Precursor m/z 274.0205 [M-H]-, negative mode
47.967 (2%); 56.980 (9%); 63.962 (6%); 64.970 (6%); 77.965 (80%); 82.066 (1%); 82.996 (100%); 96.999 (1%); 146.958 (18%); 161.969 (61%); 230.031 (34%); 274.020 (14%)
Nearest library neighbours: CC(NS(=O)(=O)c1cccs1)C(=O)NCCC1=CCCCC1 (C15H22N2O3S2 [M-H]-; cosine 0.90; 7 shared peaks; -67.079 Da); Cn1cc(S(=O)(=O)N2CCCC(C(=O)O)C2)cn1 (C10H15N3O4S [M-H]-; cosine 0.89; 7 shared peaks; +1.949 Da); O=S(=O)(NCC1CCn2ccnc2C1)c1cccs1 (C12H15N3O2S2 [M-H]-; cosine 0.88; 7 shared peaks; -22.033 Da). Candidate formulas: C10H13NO4S2 (-3.0 ppm), C10H5N5O5 (-4.7 ppm), C9H13Cl2F2NO2 (-5.0 ppm); 20 CHNOPSFCl formulas within 5 ppm. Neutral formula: C10H13NO4S2. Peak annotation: 230.031 C9H12NO2S2-; 161.969 C4H4NO2S2-; 146.958 C4H3O2S2-; 82.996 C4H3S-; 77.965 NO2S-; 64.970 HO2S-; 63.962 O2S-. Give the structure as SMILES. O=C(O)C1CCN(S(=O)(=O)c2cccs2)CC1. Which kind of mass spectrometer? Orbitrap ID-X, MSn scans merged into one pseudo-MS2. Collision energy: merged NCE 20/30/40/60.
